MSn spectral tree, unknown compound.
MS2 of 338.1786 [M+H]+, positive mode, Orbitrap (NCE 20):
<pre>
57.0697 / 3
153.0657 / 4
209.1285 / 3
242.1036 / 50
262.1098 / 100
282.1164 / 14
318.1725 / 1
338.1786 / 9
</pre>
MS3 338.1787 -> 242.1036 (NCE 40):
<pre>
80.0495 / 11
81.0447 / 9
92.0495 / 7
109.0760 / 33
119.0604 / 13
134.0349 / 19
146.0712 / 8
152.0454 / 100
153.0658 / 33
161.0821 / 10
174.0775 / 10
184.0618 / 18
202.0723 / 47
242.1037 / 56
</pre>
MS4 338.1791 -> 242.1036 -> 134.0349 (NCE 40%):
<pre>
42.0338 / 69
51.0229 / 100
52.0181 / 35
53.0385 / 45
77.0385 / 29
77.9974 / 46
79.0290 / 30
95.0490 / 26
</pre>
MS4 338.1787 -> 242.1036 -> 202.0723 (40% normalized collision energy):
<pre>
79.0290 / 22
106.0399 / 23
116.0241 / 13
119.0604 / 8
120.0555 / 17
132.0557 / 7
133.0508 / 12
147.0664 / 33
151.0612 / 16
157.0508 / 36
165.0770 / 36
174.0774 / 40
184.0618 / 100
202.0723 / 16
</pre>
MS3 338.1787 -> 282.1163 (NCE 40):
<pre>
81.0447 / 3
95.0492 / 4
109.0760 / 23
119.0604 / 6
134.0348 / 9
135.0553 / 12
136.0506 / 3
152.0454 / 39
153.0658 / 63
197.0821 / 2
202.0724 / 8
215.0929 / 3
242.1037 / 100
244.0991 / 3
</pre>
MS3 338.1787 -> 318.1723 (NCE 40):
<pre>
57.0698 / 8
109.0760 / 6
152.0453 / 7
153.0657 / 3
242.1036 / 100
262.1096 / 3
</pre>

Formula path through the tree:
C16H22F2N5O+ -(C4H10F2)-> C12H12N5O+ -(C6H8N2)-> C6H4N3O+
C16H22F2N5O+ -(C4H10F2)-> C12H12N5O+ -(C3H4)-> C9H8N5O+
C16H22F2N5O+ -(C4H8)-> C12H14F2N5O+
C16H22F2N5O+ -(FH)-> C16H21FN5O+
{"formula": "C16H21F2N5O", "smiles": "Cc1[nH]nc(C(F)F)c1NC(=O)c1cc(C2CC2)n(C(C)(C)C)n1"}
